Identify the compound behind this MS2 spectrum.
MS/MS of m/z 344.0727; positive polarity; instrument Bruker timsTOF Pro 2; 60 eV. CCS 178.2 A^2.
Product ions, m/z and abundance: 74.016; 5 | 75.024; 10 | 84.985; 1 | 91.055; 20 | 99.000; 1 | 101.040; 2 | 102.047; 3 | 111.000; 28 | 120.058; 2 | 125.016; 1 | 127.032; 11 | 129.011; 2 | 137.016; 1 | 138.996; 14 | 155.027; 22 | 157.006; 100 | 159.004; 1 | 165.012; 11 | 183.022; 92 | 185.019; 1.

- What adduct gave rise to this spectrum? [M+H]+
- Based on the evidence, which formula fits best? C15H18ClNO4S
- Structure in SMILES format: O=S1(=O)CC2CN(Cc3cc4c(cc3Cl)OCCO4)CC2C1
